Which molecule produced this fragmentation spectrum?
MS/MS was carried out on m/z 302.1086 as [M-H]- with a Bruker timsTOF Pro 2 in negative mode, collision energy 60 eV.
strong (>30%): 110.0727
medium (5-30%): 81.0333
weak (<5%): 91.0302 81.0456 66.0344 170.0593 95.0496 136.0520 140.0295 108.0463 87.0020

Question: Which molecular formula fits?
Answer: C14H17N5OS
Question: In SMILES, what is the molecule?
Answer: O=C(NC1(CNc2nc(C3CC3)ns2)CC1)c1ccc[nH]1
